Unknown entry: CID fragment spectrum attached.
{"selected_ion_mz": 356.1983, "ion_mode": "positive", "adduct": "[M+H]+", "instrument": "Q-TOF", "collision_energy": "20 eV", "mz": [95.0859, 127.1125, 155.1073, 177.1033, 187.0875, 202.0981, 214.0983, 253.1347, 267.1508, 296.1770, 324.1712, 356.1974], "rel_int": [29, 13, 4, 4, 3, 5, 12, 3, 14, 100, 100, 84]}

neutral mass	355.1896
precursor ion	C20H26N3O3+
fragments	324.1712 C19H22N3O2+; 296.1770 C18H22N3O+; 267.1508 C17H19N2O+; 214.0983 C12H12N3O+; 202.0981 C11H12N3O+; 177.1033 C10H13N2O+; 127.1125 C8H15O+; 95.0859 C7H11+
formula	C20H25N3O3
rdbe	10
groups	lactam, methoxy, benzene ring
smiles	COCCC1(c2nc(-c3cccc(N4CCCC4=O)c3)no2)CCCC1
name	1-(3-{5-[1-(2-methoxyethyl)cyclopentyl]-1,2,4-oxadiazol-3-yl}phenyl)pyrrolidin-2-one
